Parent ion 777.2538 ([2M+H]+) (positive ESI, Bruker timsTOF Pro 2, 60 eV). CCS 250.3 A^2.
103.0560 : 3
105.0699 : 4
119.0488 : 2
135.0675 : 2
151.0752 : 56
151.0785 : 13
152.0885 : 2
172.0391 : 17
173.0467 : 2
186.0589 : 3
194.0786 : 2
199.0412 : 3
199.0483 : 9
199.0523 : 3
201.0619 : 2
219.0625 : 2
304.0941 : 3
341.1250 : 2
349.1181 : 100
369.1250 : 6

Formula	C20H18F2N2O4
Precursor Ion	C40H37F4N4O8+
Smiles	COc1ccc(CCNC(=O)c2c[nH]c(=O)c3ccccc23)cc1OC(F)F
